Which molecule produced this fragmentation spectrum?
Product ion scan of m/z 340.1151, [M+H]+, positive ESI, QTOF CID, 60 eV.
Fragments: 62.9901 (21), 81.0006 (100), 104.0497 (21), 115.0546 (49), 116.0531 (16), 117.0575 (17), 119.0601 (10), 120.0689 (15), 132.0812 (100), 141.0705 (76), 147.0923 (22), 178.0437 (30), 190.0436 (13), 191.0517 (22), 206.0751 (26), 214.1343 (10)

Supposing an [M+H]+ ion, M works out to 340.1151 - 1.0073 = 339.1078 Da.
72 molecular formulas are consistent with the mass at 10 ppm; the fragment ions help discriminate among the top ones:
C13H15F2N7S +0.2 ppm, 96%
C15H21N3O2S2 +0.9 ppm, 100%
C11H17F3N5O2P +1.9 ppm, 91%
C10H16F3N7OS -3.2 ppm, 98%
Result: C15H21N3O2S2 (+0.9 ppm, RDBE 7). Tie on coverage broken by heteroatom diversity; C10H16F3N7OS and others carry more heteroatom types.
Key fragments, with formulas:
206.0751 C10H12N3S+, loss of C5H10O2S
190.0436 C9H8N3S+, loss of C6H14O2S
178.0437 C8H8N3S+, loss of C7H14O2S
81.0006 CH5O2S+, loss of C14H17N3S
62.9901 CH3OS+, loss of C14H19N3OS
Bond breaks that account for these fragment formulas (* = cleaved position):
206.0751 *Sc1nnc(-c2ccc(CC)cc2)[nH]1
178.0437 *Sc1nnc(-c2ccc(*)cc2)[nH]1
81.0006 *S(C)(=O)=O
The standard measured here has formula C15H21N3O2S2 and structure CCc1ccc(-c2nnc(SCC(C)CS(C)(=O)=O)[nH]2)cc1.
